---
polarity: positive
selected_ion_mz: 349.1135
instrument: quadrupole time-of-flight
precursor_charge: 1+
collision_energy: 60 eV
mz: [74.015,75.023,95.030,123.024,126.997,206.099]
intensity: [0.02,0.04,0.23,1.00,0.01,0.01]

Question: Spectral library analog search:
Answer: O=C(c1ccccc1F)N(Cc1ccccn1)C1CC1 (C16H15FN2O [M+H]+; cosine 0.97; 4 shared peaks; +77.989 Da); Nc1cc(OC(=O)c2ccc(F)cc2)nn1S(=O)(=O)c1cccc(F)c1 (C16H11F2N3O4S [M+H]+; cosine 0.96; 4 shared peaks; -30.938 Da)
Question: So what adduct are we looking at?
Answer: [M+H]+
Question: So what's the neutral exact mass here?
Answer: 348.1056
Question: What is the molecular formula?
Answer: C16H17FN4O2S
Question: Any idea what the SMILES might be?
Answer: NC(=O)c1csc(NC2CCN(C(=O)c3ccccc3F)CC2)n1
